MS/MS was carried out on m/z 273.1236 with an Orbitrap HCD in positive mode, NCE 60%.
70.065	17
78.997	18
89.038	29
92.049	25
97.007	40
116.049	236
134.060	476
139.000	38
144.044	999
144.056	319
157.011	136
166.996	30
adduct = [M+H]+
candidate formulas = C15H16N2O3 (+0.8 ppm), C9H22Cl2N4O (-2.7 ppm), C11H20F3O2P (+3.8 ppm); 13 CHNOPSFCl formulas within 5 ppm
formula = C15H16N2O3
fragments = 144.044 C9H6NO+; 116.049 C8H6N+; 97.007 C8H+
smiles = O=C(O)CC1CCCN1C(=O)c1ccc2cc[nH]c2c1
